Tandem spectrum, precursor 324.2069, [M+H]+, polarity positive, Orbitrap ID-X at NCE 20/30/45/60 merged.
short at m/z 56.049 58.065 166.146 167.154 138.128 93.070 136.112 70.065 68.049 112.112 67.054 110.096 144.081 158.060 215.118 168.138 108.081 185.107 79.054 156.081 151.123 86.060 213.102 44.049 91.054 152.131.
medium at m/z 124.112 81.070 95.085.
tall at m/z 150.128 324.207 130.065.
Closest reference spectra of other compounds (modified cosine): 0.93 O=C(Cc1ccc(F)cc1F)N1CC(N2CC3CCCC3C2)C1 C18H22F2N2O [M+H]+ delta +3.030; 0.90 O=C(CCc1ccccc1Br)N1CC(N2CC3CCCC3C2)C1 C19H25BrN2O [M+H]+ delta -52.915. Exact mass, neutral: 323.1998. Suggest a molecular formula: C20H25N3O. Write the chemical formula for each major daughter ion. 150.128 C10H16N+, 130.065 C9H8N+, 124.112 C8H14N+, 95.085 C7H11+, 81.070 C6H9+. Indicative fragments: 130.065 = indolylmethyl (quinolinium). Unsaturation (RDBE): 10. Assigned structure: O=C(Cc1c[nH]c2ccccc12)N1CC(N2CC3CCCC3C2)C1.
